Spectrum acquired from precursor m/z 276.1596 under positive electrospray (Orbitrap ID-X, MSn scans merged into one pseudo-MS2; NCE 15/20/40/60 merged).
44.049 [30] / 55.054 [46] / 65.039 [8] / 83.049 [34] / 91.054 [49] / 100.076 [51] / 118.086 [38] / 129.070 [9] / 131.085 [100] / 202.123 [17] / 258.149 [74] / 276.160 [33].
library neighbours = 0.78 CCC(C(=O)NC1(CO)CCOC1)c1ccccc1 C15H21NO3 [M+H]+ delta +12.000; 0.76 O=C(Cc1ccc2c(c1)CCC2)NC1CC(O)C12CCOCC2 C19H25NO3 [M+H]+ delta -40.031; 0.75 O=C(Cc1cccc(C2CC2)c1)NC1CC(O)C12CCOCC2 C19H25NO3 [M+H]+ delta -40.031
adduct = [M+H]+
formula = C16H21NO3
smiles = CC(NC(=O)C1CCc2ccccc2C1)C(C)C(=O)O
name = 2-methyl-3-[(1,2,3,4-tetrahydronaphthalen-2-yl)formamido]butanoic acid
